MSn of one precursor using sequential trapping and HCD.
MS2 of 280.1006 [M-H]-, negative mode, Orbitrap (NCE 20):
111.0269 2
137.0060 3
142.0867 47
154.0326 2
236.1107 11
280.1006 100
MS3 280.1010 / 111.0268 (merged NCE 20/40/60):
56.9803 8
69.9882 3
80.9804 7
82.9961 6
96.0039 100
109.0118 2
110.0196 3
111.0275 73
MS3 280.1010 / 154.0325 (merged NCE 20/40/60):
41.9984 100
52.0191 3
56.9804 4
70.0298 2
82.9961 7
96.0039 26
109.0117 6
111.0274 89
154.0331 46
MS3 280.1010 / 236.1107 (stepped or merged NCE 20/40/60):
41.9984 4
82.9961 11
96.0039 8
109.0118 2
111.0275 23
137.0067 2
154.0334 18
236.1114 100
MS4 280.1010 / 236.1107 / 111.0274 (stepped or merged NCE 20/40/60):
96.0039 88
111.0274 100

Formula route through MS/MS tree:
C14H18NO3S-, minus C8H11NO3 gives C6H7S-
C14H18NO3S-, minus C7H10O2 gives C7H8NOS-
C14H18NO3S-, minus CO2 gives C13H18NOS-, minus C7H11NO gives C6H7S-
formula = C14H19NO3S
smiles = C1CN(C(=O)CCc2ccsc2)CCC1CC(=O)O
